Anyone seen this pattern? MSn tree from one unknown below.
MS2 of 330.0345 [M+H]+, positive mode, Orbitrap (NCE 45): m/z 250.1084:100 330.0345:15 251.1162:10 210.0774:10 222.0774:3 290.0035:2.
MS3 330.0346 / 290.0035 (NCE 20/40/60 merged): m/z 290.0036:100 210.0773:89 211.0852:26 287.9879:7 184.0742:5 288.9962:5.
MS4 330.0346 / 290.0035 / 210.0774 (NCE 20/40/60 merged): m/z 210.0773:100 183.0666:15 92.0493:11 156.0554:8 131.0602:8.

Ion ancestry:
C14H13BrN5+, minus C3H4 gives C11H9BrN5+, minus BrH gives C11H8N5+
1. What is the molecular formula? C14H12BrN5
2. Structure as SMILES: Brc1ccccc1Nc1ncnc2c1ncn2C1CC1
